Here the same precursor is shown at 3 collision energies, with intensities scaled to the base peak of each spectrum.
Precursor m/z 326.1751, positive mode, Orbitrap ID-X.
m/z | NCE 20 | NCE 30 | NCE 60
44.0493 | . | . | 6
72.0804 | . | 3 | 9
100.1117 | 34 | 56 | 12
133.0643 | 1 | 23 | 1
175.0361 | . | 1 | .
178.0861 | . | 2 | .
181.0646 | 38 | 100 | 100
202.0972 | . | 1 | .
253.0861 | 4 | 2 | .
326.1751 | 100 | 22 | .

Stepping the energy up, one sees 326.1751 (C20H24NO3+) lose its lead to 181.0646 (C13H9O+).
ADDUCT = [M+H]+
FORMULA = C20H23NO3
SMILES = CCN(CC)CCOC(=O)C1c2ccccc2Oc2ccccc21
